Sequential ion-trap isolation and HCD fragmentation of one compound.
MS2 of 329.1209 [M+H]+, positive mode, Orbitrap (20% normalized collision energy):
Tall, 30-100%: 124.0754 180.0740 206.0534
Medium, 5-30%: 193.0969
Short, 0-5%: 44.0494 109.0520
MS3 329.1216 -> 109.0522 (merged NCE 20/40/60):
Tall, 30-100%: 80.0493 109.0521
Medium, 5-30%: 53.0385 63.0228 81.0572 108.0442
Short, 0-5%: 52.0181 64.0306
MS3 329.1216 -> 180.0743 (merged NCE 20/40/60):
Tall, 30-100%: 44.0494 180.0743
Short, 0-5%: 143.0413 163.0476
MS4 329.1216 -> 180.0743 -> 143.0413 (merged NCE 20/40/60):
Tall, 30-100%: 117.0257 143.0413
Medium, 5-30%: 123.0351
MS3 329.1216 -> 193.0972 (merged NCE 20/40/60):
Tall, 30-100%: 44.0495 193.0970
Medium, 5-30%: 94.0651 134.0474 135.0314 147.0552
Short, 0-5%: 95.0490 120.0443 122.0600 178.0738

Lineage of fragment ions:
C14H16F3N4O2+ -(C8H7NO2)-> C6H9F3N3+ -(FH4N)-> C6H5F2N2+
C14H16F3N4O2+ -(C4H3F3N2)-> C10H13N2O2+
{"formula": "C14H15F3N4O2", "smiles": "COc1cccc(NC(=O)NCCn2ccc(C(F)(F)F)n2)c1"}
